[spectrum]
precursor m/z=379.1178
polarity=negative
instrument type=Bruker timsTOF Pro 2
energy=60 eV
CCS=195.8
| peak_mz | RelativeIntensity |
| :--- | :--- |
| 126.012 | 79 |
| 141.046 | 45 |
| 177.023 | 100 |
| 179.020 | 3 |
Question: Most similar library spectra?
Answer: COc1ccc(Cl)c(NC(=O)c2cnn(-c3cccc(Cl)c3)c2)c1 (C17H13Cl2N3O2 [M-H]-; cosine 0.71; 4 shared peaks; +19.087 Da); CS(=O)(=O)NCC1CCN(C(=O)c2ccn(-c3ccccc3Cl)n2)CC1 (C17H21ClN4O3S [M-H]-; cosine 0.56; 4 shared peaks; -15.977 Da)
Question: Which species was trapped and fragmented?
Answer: [M+HCOO]-
Question: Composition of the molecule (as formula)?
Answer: C16H19ClN4O2
Question: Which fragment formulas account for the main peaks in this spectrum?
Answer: 177.023 C9H6ClN2-, 141.046 C9H5N2-
Question: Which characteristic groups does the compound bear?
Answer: amide; benzene ring; pyrazole; aryl chloride
Question: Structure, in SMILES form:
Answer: c1cn(-c2cccc(Cl)c2)nc1C(=O)NCCNC(=O)C(C)C
Question: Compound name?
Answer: N-(2-{[1-(3-chlorophenyl)-1H-pyrazol-3-yl]formamido}ethyl)-2-methylpropanamide
